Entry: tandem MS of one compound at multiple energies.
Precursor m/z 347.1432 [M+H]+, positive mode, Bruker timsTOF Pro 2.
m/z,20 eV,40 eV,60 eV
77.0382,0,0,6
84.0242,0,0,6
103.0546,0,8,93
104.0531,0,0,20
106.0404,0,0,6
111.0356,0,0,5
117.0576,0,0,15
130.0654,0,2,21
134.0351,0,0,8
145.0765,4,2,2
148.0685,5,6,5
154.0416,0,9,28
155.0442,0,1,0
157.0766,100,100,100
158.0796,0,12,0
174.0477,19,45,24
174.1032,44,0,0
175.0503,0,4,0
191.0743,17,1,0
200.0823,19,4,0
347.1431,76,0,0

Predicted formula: C16H16F2N6O. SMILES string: O=C(NCc1ncc(-c2ccccc2)[nH]1)Nc1ccn(CC(F)F)n1.
